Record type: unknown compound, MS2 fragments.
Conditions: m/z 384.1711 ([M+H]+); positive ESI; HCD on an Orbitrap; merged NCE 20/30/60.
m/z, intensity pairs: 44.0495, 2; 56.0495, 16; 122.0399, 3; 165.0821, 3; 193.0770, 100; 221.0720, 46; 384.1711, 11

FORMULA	C21H22FN3O3
GROUPS	amide, urea, benzene ring, aryl fluoride
SMILES	O=C(CN1CCN(c2ccc(F)cc2)C1=O)NCC1Cc2ccccc2CO1
